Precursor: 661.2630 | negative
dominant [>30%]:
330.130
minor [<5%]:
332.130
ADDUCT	[2M-H]-
NEUTRAL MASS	331.1354
FORMULA	C17H21N3O2S
PRECURSOR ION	C34H41N6O4S2-
INSTRUMENT	Bruker timsTOF Pro 2
COLLISION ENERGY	40 eV
CCS	267.6
